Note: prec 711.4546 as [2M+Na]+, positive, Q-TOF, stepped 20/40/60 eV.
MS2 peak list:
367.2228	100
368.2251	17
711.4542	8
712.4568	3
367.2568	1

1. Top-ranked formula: C18H28N6O
2. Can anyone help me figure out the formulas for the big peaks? 367.2228 C18H28N6NaO+
